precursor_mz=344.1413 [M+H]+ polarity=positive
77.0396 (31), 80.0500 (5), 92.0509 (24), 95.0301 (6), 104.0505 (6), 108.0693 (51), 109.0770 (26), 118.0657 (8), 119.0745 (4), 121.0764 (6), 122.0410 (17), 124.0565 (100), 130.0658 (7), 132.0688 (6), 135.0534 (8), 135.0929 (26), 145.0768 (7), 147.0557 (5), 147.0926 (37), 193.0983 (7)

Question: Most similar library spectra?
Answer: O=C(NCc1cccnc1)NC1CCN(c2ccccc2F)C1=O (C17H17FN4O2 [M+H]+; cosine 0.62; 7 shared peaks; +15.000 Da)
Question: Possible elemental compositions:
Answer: C13H21F4N3OS (-0.4 ppm), C15H19F2N3O4 (-1.0 ppm), C18H18FN3O3 (+2.3 ppm), C13H24F3N3S2 (-6.9 ppm), C15H19F6NO (-8.9 ppm); 59 CHNOPSFCl formulas within 10 ppm
Question: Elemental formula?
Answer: C18H18FN3O3
Question: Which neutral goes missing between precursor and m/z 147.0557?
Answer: C10H12FNO2
Question: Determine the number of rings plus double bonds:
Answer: 11
Question: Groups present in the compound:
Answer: amide; lactam; alcohol; aniline nitrogen; benzene ring; aryl fluoride
Question: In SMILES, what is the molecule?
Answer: c1ccc(F)c(N2CCC(Nc3cccc(NC(=O)CO)c3)C2=O)c1
Question: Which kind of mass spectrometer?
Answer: Bruker timsTOF Pro 2
Question: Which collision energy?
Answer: 60 eV
Question: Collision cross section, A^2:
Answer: 179.0
